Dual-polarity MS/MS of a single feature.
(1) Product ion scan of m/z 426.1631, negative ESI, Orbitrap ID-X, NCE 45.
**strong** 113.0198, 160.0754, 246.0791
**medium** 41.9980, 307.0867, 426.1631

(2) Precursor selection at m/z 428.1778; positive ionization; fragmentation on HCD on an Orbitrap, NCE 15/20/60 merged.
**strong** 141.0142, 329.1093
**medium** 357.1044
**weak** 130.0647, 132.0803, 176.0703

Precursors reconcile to 427.1704 from 426.1631 as [M-H]-; 427.1705 from 428.1778 as [M+H]+.
Q: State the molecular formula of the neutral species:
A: C23H23F2N3O3
Q: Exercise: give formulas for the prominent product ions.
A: from the [M-H]- precursor, 160.0754 C10H10NO-; 113.0198 C6H3F2-; 41.9980 CNO-
Q: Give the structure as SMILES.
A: C1CCCN1C(=O)C1Cc2ccc(NC(C)=O)cc2CN1C(=O)c1c(F)cccc1F
Q: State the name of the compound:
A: N-[2-(2,6-DIFLUOROBENZOYL)-3-(PYRROLIDINE-1-CARBONYL)-1,2,3,4-TETRAHYDROISOQUINOLIN-7-YL]ACETAMIDE
